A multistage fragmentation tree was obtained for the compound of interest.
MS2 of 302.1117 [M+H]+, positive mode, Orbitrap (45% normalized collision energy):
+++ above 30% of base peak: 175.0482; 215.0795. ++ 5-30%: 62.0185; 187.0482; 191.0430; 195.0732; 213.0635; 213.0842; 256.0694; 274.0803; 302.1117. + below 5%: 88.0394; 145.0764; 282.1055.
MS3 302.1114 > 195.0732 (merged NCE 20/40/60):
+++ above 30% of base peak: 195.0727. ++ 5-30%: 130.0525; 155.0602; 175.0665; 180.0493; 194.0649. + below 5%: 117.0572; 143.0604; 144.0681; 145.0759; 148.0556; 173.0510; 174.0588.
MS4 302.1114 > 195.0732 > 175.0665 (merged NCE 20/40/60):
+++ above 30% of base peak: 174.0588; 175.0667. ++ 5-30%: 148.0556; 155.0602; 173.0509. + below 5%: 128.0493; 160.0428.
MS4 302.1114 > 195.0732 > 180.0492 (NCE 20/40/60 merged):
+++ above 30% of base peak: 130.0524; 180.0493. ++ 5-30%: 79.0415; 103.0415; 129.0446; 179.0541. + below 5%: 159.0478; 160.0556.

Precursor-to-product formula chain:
C13H15F3N3O2+ -(C3H6FNO2)-> C10H9F2N2+ -(FH)-> C10H8FN2+
C13H15F3N3O2+ -(C3H6FNO2)-> C10H9F2N2+ -(CH3)-> C9H6F2N2+
What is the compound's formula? C13H14F3N3O2
Deduced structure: O=C1OCCN1C1CCN(c2cccc(C(F)(F)F)n2)C1
